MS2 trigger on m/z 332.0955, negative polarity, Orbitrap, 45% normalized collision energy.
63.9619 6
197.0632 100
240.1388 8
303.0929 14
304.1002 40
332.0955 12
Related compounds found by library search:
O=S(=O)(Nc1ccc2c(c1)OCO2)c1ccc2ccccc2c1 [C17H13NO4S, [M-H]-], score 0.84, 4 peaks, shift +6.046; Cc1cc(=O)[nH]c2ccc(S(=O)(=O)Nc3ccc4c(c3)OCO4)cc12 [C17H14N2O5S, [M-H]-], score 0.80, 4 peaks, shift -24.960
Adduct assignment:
[M-H]-
Formulas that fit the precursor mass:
C17H19NO4S (-2.1 ppm), C8H21FN5O4PS (-2.4 ppm), C21H11N5 (+4.0 ppm), C8H18F2N5O5P (+4.2 ppm), C13H12F5N5 (+4.5 ppm); 35 CHNOPSFCl formulas within 5 ppm
Which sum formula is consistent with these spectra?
C17H19NO4S
Write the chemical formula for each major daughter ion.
304.1002 C16H18NO3S-, 303.0929 C16H17NO3S-, 197.0632 C10H13O2S-, 63.9619 O2S-
Does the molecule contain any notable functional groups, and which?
aniline nitrogen; sulfonamide; benzene ring
Predicted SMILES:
CC(C)(C)c1ccc(S(=O)(=O)Nc2ccc3c(c2)OCO3)cc1
